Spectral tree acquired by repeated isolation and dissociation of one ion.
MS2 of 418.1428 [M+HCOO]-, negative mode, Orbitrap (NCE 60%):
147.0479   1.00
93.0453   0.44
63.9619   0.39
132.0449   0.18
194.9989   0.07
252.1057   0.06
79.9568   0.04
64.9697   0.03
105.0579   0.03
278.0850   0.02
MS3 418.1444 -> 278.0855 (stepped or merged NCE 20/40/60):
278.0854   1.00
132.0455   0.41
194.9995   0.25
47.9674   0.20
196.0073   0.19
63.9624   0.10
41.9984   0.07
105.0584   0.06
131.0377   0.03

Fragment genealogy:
C20H24N3O5S- -(C6H8N2O2)-> C14H16NO3S-
Suggest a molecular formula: C19H23N3O3S
Structure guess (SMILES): c1(CS(=O)(=O)C2CCCCC2)cccc(NC(=O)Nc2cccnc2)c1
